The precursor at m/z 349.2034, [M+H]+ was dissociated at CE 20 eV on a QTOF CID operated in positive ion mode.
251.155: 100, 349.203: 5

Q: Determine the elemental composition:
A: C21H24N4O
Q: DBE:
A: 12
Q: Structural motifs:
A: tertiary amine; benzene ring; pyridine
Q: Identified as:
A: 2-[(4,6-dimethylpyridin-2-yl)methyl]-3-(5-ethyl-1,3,4-oxadiazol-2-yl)-1,2,3,4-tetrahydroisoquinoline
Q: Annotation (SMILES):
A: CCc1nnc(C2Cc3ccccc3CN2Cc2cc(C)cc(C)n2)o1
